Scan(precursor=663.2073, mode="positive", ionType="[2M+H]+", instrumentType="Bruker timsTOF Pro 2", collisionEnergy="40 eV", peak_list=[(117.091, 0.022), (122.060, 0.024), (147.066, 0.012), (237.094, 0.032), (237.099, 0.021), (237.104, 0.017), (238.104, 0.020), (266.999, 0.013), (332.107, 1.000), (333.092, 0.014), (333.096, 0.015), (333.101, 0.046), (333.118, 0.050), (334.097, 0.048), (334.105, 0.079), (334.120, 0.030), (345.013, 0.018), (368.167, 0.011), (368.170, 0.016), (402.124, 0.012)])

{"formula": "C16H17N3O3S", "rdbe": "10", "smiles": "CNS(=O)(=O)c1ccc2c(c1)N(C(=O)c1ccc(C)nc1)CC2", "name": "N-methyl-1-(6-methylpyridine-3-carbonyl)-2,3-dihydro-1H-indole-6-sulfonamide"}
